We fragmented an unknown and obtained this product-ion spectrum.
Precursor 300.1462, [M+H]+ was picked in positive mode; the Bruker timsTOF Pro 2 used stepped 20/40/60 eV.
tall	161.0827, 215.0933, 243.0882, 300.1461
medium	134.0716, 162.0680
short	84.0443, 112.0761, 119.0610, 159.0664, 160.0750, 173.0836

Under [M+H]+, neutral M equals 300.1462 - 1.0073 = 299.1389 Da.
Accurate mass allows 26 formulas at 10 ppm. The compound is C15H17N5O2 (+2.3 ppm, 10 rings plus double bonds).
Explained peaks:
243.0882 C12H11N4O2+, loss of C3H7N
215.0933 C11H11N4O+, loss of C4H7NO
173.0836 C9H9N4+, loss of C6H9NO2
161.0827 C8H9N4+, loss of C7H9NO2
112.0761 C6H10NO+, loss of C9H8N4O
These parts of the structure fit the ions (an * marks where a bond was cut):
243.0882 *C(=O)CC(*)C(=O)Nc1ccc(-c2nnc[nH]2)cc1
161.0827 *Nc1ccc(-c2nnc[nH]2)cc1
112.0761 *C1CC(=O)N(CC)C1
Note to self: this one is O=C(Nc1ccc(-c2nnc[nH]2)cc1)C1CC(=O)N(CC)C1, C15H17N5O2.
